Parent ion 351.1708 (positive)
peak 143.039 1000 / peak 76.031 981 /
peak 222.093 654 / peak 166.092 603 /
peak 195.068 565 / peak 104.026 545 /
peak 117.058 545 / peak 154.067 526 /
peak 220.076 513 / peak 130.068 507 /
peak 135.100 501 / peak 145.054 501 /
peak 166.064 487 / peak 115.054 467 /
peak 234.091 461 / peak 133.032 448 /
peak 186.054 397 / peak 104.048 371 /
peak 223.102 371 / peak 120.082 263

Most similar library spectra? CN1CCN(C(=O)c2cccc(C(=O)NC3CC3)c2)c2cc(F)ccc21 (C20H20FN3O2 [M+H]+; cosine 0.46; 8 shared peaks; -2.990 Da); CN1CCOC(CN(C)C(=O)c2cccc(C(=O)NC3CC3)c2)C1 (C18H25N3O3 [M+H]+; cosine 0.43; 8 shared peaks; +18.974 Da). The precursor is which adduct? [M+H]+. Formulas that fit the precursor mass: C15H27ClF4O2 (-0.1 ppm), C21H22N2O3 (+1.4 ppm), C18H26ClF3O (+3.1 ppm), C12H27N6O2PS (-5.3 ppm), C16H28F2N2S2 (-7.6 ppm); 56 CHNOPSFCl formulas within 10 ppm. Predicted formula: C21H22N2O3. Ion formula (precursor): C21H23N2O3+. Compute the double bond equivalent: 12. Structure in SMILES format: CC1(C)CN(C(=O)c2cccc(C(=O)NC3CC3)c2)c2ccccc2O1. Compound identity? N-cyclopropyl-3-(2,2-dimethyl-3,4-dihydro-2H-1,4-benzoxazine-4-carbonyl)benzamide. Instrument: Bruker timsTOF Pro 2. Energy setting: 60 eV. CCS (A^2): 189.2.
